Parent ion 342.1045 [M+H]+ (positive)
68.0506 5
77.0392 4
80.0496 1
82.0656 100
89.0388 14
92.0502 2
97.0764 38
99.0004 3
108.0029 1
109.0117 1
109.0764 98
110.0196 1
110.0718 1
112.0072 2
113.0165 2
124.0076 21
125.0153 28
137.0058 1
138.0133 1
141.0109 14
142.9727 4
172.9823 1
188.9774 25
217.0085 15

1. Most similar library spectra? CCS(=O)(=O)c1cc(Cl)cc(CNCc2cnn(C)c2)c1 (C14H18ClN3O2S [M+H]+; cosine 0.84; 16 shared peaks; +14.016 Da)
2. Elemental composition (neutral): C15H20ClN3O2S
3. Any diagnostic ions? 125.0153 = chlorobenzyl, 77.0392 = phenyl
4. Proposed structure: [nH]1nc(C)c(CNCc2cc(Cl)cc(S(=O)(=O)CC)c2)c1C
5. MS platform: Bruker timsTOF Pro 2
6. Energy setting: 60 eV
7. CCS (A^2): 169.8
